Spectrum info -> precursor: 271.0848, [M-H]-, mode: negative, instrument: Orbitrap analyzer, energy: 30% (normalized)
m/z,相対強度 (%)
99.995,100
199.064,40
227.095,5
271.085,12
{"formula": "C12H17ClN2O3", "fragments": "227.095 C11H16ClN2O-; 199.064 C9H12ClN2O-; 99.995 C4H3ClN-", "neutral_losses": "CO2 (carbon dioxide) to 227.095", "smiles": "CCn1cc(Cl)cc1C(=O)NC(C(=O)O)C(C)C"}
